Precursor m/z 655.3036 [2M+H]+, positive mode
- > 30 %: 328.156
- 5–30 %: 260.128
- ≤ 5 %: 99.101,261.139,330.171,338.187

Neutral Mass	327.1471
Formula	C19H21NO4
Fragments	328.156 C19H22NO4+; 260.128 C15H18NO3+
Smiles	CC1CCN(C(=O)Cc2ccc(C(=O)O)cc2)C(c2ccco2)C1
Name	4-{2-[2-(furan-2-yl)-4-methylpiperidin-1-yl]-2-oxoethyl}benzoic acid
Instrument	Bruker timsTOF Pro 2
Collision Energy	20 eV
Ccs	255.0
